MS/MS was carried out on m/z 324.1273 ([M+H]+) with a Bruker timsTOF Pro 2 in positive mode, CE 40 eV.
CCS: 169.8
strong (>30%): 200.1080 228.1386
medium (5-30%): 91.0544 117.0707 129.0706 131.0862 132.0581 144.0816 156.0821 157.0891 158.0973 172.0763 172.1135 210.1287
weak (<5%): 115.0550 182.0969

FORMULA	C16H21NO4S
GROUPS	methoxy, sulfonamide, benzene ring, pyrrolidine
SMILES	COCC1(S(=O)(=O)N2CCC3(C2)OCc2ccccc23)CC1
